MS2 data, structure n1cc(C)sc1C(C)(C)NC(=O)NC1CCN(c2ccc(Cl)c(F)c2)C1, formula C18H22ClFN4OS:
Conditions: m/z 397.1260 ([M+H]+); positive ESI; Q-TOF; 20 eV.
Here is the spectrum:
140.053	100
157.080	21
183.059	12
215.075	6
397.127	5
241.054	2
Ion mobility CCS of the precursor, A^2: 193.5
